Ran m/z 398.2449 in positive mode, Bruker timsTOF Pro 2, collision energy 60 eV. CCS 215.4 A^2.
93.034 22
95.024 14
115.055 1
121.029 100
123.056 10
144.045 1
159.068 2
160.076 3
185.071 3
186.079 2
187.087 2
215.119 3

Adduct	[M+H]+
Formula	C23H31N3O3
Fragments	123.056 C6H7N2O+, 121.029 C7H5O2+, 95.024 C4H3N2O+, 93.034 C6H5O+
Groups	amide; benzene ring; morpholine; pyrazole
Smiles	CCn1cc(C2CN(C(=O)c3ccc(OCC4CCCCC4)cc3)CCO2)cn1
